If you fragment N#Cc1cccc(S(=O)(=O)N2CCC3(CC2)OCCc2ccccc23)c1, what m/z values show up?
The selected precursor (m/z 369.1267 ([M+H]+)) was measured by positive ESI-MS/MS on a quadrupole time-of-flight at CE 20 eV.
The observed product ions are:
# STRONG, above 30% of base peak
157.102 169.102 351.117 369.127
# MEDIUM, 5-30%
105.071 147.081 221.039
